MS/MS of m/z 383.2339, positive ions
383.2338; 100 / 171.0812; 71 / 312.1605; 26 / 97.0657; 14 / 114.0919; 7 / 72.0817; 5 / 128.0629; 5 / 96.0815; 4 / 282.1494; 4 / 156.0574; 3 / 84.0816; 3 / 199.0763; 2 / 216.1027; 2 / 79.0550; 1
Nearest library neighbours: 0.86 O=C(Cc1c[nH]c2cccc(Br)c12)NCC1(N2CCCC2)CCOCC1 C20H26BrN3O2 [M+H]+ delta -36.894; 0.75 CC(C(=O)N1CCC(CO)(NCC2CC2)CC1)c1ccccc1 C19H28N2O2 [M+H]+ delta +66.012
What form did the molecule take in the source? [M+H]+
Molecular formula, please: C23H30N2O3
Ion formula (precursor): C23H31N2O3+
Which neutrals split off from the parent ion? C4H9N (pyrrolidine) to 312.1605
Hydrogen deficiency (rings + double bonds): 10
What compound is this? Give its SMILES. COc1ccc2cccc(CC(=O)NCC3(N4CCCC4)CCOCC3)c2c1
Q: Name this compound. 2-(7-methoxynaphthalen-1-yl)-N-{[4-(pyrrolidin-1-yl)oxan-4-yl]methyl}acetamide
Which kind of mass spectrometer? Bruker timsTOF Pro 2
CE: stepped 20/40/60 eV
CCS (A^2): 185.7
